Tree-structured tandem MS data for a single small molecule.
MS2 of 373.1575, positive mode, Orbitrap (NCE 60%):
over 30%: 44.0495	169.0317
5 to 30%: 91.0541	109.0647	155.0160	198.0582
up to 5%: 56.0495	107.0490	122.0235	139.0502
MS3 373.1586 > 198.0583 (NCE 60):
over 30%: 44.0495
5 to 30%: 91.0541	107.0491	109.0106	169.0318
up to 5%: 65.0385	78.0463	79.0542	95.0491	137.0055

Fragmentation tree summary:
C20H25N2O3S+ -(C11H13NO)-> C9H12NO2S+
ADDUCT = [M+H]+
FORMULA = C20H24N2O3S
SMILES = CC(CCc1ccccc1)NC(=O)N1CCS(=O)(=O)c2ccccc2C1
